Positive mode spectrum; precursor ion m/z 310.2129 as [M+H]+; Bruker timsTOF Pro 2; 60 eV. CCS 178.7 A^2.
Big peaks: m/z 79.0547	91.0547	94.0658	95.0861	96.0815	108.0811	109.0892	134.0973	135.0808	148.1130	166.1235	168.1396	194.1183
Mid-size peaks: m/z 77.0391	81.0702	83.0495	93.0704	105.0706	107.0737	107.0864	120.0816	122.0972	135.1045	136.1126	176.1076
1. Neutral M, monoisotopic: 309.2052
2. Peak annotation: 166.1235 C10H16NO+; 108.0811 C7H10N+; 91.0547 C7H7+
3. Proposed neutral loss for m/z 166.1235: C6H12N2O2
4. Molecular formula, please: C16H27N3O3
5. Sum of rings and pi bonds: 5
6. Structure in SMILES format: CN(C(=O)CN1CCC(C2OCCC2C(N)=O)CC1)C1CC1
